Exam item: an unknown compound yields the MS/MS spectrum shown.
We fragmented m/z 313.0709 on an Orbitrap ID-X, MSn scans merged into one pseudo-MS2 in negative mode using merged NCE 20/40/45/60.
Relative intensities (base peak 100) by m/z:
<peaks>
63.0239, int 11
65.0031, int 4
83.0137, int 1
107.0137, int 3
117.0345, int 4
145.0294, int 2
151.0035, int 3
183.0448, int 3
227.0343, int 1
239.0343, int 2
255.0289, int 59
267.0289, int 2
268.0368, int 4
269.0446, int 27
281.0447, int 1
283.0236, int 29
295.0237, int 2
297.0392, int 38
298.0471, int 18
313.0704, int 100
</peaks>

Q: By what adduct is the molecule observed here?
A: [M-H]-
Q: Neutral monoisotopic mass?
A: 314.0790
Q: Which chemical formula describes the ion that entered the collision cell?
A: C17H13O6-
Q: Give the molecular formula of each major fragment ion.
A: 298.0471 C16H10O6-, 297.0392 C16H9O6-, 283.0236 C15H7O6-, 269.0446 C15H9O5-, 255.0289 C14H7O5-
Q: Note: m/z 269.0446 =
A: C15H9O5-
Q: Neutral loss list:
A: CH3 (a methyl radical) to 298.0471
Q: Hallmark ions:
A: 151.0035 = flavonoid A-ring RDA ion (1,3A-)
Q: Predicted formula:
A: C17H14O6
Q: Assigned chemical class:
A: Flavonoids / O-methylated flavonoids
Q: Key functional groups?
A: phenol, methoxy, benzene ring
Q: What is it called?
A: 4'-METHYLCHRYSOERIOL
Q: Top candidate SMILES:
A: COc1ccc(-c2cc(=O)c3c(O)cc(O)cc3o2)cc1OC
